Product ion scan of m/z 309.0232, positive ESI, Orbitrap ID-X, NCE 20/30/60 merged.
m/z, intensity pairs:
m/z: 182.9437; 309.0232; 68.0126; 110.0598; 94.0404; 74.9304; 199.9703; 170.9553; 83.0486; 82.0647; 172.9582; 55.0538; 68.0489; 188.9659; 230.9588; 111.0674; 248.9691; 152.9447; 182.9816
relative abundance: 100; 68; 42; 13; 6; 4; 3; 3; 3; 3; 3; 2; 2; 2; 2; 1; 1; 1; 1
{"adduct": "[M+H]+", "formula": "C13H13BrN2O2", "groups": "amide; ketone; benzene ring; aryl bromide", "smiles": "O=C1C=C(NNC(=O)c2ccccc2Br)CCC1"}
